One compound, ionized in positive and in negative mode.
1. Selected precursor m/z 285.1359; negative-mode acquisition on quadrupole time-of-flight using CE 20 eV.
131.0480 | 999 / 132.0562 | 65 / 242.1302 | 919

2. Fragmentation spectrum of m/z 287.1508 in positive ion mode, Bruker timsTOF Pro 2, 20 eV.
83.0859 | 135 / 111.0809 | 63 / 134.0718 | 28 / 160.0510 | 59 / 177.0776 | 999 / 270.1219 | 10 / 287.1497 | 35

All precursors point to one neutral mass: 286.1432 from 285.1359 as [M-H]-; 286.1435 from 287.1508 as [M+H]+.
1. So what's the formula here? C15H18N4O2
2. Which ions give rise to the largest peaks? from the [M+H]+ precursor, 177.0776 C8H9N4O+; 160.0510 C8H6N3O+; 83.0859 C6H11+
3. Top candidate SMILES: NC(=O)Nc1ccc(-c2noc(CC3CCCC3)n2)cc1
4. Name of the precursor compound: {4-[5-(cyclopentylmethyl)-1,2,4-oxadiazol-3-yl]phenyl}urea
